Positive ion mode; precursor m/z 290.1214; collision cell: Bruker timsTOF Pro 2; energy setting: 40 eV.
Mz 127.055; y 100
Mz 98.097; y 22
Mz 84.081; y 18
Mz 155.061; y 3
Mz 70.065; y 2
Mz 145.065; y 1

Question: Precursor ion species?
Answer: [M+H]+
Question: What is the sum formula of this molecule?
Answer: C16H19NO2S
Question: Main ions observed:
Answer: 127.055 C10H7+, 98.097 C6H12N+, 84.081 C5H10N+
Question: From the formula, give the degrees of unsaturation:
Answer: 8
Question: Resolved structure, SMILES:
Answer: CC1CCCN(S(=O)(=O)c2ccc3ccccc3c2)C1
Question: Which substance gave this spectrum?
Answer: 3-methyl-1-(naphthalene-2-sulfonyl)piperidine
